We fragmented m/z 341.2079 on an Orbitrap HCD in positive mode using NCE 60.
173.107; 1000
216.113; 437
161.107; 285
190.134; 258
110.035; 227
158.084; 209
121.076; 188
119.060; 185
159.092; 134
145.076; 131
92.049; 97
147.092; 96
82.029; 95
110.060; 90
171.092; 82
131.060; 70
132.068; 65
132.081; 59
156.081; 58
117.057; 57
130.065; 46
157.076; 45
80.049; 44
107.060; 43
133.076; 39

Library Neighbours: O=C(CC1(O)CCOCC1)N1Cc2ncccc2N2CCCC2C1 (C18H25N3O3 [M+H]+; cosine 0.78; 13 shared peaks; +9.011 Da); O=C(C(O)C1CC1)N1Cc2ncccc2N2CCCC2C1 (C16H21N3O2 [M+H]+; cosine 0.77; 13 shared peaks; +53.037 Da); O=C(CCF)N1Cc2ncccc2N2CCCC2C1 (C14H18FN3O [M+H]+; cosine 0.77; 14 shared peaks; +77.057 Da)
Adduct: [M+H]+
Candidate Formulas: C18H24N6O (-1.6 ppm), C17H28N2O5 (+2.4 ppm), C10H26ClFN10 (-2.4 ppm), C15H30F2N2O2S (+3.0 ppm); 18 CHNOPSFCl formulas within 5 ppm
Formula: C18H24N6O
Fragments: 216.113 C12H14N3O+; 173.107 C11H13N2+; 161.107 C10H13N2+
Smiles: CC(C)n1cc(NC(=O)N2Cc3ncccc3N3CCCC3C2)cn1
